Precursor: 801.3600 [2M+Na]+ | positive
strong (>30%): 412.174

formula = C22H23N5O2
precursor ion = C44H46N10NaO4+
fragments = 412.174 C22H23N5NaO2+
instrument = Bruker timsTOF Pro 2
collision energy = 40 eV
ccs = 286.8
